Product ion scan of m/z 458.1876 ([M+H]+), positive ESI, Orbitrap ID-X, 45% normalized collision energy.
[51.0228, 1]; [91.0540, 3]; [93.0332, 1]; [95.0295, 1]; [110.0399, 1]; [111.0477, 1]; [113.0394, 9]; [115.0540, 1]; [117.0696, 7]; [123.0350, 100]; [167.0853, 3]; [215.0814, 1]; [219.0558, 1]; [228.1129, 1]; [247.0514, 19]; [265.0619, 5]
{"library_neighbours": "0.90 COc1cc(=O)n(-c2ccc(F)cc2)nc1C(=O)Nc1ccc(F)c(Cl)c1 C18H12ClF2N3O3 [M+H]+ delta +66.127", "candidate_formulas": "C27H24FN3O3 (+0.3 ppm), C18H27N5O9 (-1.2 ppm), C21H25FN7O2P (+2.6 ppm); 101 CHNOPSFCl formulas within 5 ppm", "formula": "C27H24FN3O3", "precursor_ion": "C27H25FN3O3+", "diagnostic_ions": "91.0540 = benzyl/tropylium", "smiles": "COc1cc(=O)n(-c2ccc(F)cc2)nc1C(=O)NCCC(c1ccccc1)c1ccccc1"}
